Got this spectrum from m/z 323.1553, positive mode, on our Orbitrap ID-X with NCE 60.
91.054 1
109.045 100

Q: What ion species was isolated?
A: [M+H]+
Q: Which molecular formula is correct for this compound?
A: C20H19FN2O
Q: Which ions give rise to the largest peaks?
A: 109.045 C7H6F+
Q: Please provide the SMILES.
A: Fc1ccccc1COc1ccccc1CNCc1cccnc1
